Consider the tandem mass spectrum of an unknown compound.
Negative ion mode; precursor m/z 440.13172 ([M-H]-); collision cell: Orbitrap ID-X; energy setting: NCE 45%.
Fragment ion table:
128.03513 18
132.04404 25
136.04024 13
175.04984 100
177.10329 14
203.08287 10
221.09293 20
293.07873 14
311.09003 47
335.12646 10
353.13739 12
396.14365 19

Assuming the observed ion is [M-H]-, M is 440.13172 + 1.0073 = 441.1390 Da.
Candidates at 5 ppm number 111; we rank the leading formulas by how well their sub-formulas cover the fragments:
C15H23F3N5O5P +0.2 ppm, 100%
C19H19N7O6 -1.6 ppm, 100%
C19H27N3O5S2 -0.5 ppm, 92%
Candidate C19H19N7O6 preferred (-1.6 ppm, RDBE 14); candidates such as C15H23F3N5O5P achieve the same coverage only with more heteroatom kinds.
Annotated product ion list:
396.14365 C18H18N7O4-, loss of carbon dioxide (CO2)
293.07873 C14H9N6O2-, loss of C5H9NO4
221.09293 C11H13N2O3-, loss of C8H5N5O3
177.10329 C10H13N2O-, loss of C9H5N5O5
175.04984 C7H5N5O-, loss of C12H13N2O5
132.04404 C6H4N4-, loss of C13H14N3O6
128.03513 C5H6NO3-, loss of C14H12N6O3
Observed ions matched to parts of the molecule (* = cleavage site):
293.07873 *C(=O)c1ccc(NCc2cnc3[nH]c(N)nc(=O)c3n2)cc1
175.04984 *Cc1cnc2[nH]c(N)nc(=O)c2n1
What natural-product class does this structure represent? Alkaloids; Pseudoalkaloids; pteridine alkaloids
Name: 2-((4-((2-Amino-4-Oxo-1H-Pteridin-6-Yl)Methylamino)Benzoyl)Amino)Pentanedioic Acid; Formula: C19H19N7O6; SMILES: O=C(NC(CCC(=O)O)C(=O)O)c1ccc(NCc2cnc3[nH]c(N)nc(=O)c3n2)cc1
